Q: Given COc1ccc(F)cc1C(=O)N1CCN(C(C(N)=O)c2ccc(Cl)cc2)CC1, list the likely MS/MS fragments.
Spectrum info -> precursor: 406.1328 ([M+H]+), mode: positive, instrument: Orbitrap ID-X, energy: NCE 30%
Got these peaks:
140.0262 (40, C7H7ClN+), 153.0345 (100, C8H6FO2+), 168.0212 (31, C8H7ClNO+), 196.0769 (3, C10H11FNO2+), 239.1194 (6), 361.1113 (11, C19H19ClFN2O2+)
